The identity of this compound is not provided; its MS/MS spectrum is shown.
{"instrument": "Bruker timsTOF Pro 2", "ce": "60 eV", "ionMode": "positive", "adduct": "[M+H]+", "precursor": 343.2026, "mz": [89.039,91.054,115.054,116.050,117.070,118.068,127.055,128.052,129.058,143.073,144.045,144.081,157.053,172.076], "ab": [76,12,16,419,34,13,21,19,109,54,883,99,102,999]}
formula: C20H26N2O3
smiles: CCn1cc(C(=O)N2CCCC2C2COCCC2O)c2ccccc21
